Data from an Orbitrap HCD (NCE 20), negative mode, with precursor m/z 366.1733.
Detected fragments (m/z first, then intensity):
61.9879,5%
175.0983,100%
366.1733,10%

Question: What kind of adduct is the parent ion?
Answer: [M-H]-
Question: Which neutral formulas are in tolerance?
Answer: C20H22FN5O (-0.7 ppm), C17H31F2NOS2 (-2.6 ppm), C22H26ClN3 (-2.6 ppm), C11H25N7O7 (-2.6 ppm), C15H31ClN3O3P (+3.9 ppm); 23 CHNOPSFCl formulas within 5 ppm
Question: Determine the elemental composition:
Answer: C20H22FN5O
Question: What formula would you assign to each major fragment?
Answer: 175.0983 C9H11N4-
Question: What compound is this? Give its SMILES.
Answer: CC(C)c1nnc2ccc(NC(=O)NC3CC(c4cccc(F)c4)C3)cn12
